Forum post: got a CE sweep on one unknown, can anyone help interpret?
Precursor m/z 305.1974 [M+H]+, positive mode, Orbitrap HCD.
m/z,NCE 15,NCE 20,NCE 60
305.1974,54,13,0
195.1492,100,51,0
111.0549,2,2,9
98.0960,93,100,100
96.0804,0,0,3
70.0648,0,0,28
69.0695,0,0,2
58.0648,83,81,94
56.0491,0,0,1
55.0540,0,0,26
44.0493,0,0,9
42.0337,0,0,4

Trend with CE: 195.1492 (C11H19N2O+) dominant early, 98.0960 (C6H12N+) dominant late.
1. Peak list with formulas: 195.1492 C11H19N2O+; 98.0960 C6H12N+; 70.0648 C4H8N+; 58.0648 C3H8N+; 55.0540 C4H7+
2. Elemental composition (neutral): C16H24N4O2
3. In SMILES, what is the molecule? Cc1cnc(OC2CCN(CC3CC(=O)N(C)C3)CC2)nc1
